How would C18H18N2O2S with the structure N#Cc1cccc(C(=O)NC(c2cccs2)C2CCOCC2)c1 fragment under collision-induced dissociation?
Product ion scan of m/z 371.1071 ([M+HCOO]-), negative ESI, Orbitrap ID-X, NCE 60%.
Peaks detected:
Tall [above 30% of base peak]: m/z 82.996 / 102.034 / 240.036
Medium [5-30%]: m/z 41.998 / 44.998 / 110.061 / 145.040 / 146.024 / 156.033 / 211.088 / 241.099
Short [below 5%]: m/z 85.011 / 108.045 / 149.042 / 162.001 / 179.053
